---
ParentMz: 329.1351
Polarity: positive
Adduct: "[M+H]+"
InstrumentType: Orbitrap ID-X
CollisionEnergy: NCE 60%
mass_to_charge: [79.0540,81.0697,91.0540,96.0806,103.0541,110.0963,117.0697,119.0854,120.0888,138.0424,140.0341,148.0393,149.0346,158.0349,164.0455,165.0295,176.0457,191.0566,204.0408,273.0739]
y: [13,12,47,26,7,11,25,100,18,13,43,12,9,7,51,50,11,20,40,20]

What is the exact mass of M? 328.1284. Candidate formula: C15H16N6O3. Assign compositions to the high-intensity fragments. 273.0739 C11H9N6O3+, 204.0408 C9H6N3O3+, 176.0457 C8H6N3O2+. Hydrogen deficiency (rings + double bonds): 11. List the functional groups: ester; pyridine; pyrazole. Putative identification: IOX4. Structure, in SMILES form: CC(C)(C)OC(=O)c1ccc(-n2[nH]cc(-n3ccnn3)c2=O)nc1.
